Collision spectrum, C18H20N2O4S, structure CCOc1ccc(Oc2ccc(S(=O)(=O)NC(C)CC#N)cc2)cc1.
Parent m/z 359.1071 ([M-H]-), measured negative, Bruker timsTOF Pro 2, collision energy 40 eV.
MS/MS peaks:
63.9619,32  92.0277,43  108.0216,53  133.0532,49  155.0041,61  169.0657,43  181.0202,100  197.0604,278
198.0686,999  199.0631,31  213.0922,149  263.0269,442  277.0547,91  289.0414,584  292.0651,214  318.0821,548
Collision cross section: 195.3
